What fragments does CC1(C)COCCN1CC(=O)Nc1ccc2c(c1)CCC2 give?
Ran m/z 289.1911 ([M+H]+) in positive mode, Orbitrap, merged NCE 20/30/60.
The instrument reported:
Peak m/z            Relative intensity
---------------------------------------
56.049              260
58.065              128
72.044              177
86.060              53
128.107             810
146.096             218
217.134             194
289.191             999
